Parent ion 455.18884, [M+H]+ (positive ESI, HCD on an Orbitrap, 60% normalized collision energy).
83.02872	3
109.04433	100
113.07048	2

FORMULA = C24H24F2N4O3
SMILES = CC(=O)N1CCN(C(=O)c2cn(Cc3ccc(F)cc3)nc2OCc2ccc(F)cc2)CC1
